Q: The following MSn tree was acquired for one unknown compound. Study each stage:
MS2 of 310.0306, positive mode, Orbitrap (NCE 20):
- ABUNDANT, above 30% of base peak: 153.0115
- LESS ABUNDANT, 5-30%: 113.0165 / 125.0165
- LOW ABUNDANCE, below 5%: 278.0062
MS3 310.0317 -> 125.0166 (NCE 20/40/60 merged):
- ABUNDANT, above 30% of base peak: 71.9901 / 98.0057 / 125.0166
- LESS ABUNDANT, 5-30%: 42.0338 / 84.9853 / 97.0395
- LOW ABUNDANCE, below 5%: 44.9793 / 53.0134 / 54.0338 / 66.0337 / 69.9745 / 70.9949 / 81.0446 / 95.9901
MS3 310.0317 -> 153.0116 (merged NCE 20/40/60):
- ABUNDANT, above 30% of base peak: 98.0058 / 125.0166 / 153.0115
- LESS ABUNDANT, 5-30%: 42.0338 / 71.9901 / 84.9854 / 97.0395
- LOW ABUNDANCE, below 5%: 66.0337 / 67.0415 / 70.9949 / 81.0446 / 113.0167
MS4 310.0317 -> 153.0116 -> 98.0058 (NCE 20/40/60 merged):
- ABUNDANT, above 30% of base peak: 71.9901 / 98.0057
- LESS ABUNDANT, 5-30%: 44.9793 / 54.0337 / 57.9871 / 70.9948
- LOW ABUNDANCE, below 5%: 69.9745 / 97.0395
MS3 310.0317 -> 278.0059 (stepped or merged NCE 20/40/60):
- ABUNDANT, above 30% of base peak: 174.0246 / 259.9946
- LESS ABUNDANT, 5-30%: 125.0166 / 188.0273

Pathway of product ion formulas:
C12H12N3O3S2+ -(C7H7NO3S)-> C5H5N2S+
C12H12N3O3S2+ -(C6H7NO2S)-> C6H5N2OS+ -(C2HNO)-> C4H4NS+
C12H12N3O3S2+ -(CH4O)-> C11H8N3O2S2+
ADDUCT: [M+H]+
FORMULA: C12H11N3O3S2
SMILES: c1(C(=O)OC)sccc1NC(=O)CSc1ncccn1
NAME: methyl 3-{[(2-pyrimidinylsulfanyl)acetyl]amino}-2-thiophenecarboxylate
